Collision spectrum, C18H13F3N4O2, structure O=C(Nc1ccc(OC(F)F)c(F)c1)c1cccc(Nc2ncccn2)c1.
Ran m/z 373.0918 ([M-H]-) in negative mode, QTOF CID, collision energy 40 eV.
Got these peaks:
+++ (over 30%):
152.015 322.088 373.092
++ (5 to 30%):
182.006 202.012 285.080 305.085 353.087
Collision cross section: 190.4
